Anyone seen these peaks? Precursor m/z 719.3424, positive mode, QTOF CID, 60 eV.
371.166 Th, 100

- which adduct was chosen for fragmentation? [2M+Na]+
- What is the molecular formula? C18H22F2N4O
